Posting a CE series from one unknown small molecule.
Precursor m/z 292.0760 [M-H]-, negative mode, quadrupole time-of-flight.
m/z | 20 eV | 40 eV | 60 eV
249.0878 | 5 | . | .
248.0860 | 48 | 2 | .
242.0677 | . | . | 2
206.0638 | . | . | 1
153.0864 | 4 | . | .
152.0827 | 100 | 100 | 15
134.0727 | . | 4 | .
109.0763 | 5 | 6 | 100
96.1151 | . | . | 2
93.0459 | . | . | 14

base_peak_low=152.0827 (C7H10N3O-); base_peak_high=109.0763 (C6H9N2-)
Elemental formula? C13H15N3O3S
2D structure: CCCc1cc(C(=O)NCc2ccc(C(=O)O)s2)[nH]n1
